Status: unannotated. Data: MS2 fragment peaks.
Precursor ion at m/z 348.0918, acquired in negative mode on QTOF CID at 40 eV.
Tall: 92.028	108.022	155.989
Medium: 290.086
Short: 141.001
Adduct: [M-H]-
Formula: C17H19NO5S
Smiles: Cc1cc(C)cc(N(C)S(=O)(=O)c2ccc(OCC(=O)O)cc2)c1
